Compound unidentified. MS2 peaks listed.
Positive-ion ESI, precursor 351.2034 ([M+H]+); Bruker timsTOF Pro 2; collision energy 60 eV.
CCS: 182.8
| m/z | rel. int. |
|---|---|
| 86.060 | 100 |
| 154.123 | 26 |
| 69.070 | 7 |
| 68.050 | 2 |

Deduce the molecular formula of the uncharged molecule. C17H26N4O4
Resolved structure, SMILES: Cc1noc(COC2CN(C(=O)C3COCCN3C3CCCC3)C2)n1
